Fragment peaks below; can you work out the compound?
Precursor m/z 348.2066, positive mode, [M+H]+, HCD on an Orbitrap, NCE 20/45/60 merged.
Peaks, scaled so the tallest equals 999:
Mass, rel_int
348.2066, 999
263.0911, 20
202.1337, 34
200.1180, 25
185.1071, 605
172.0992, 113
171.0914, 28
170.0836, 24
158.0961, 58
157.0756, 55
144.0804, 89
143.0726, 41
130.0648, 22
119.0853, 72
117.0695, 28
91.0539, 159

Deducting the [M+H]+ adduct from the precursor gives 348.2066 - 1.0073 = 347.1993 Da.
Accurate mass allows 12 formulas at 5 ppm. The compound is C22H25N3O (-1.3 ppm, 12 rings plus double bonds).
Diagnostic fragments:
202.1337 C12H16N3+, loss of C10H10O
185.1071 C12H13N2+, loss of C10H13NO
172.0992 C11H12N2+, loss of C11H14NO
158.0961 C11H12N+, loss of C11H14N2O
157.0756 C10H9N2+, loss of C12H17NO
144.0804 C10H10N+, loss of C12H16N2O
143.0726 C10H9N+, loss of C12H17N2O
119.0853 C9H11+, loss of C13H15N3O
91.0539 C7H7+, loss of C15H19N3O; benzyl/tropylium
Give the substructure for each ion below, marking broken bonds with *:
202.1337 *NCCc1ccc(-c2ccnn2C)cc1
185.1071 *CCc1ccc(-c2ccnn2C)cc1
172.0992 *Cc1ccc(-c2ccnn2C)cc1
157.0756 *c1ccc(-c2ccnn2C)cc1
ID: CCC(C(=O)NCCc1ccc(-c2ccnn2C)cc1)c1ccccc1  FORMULA: C22H25N3O
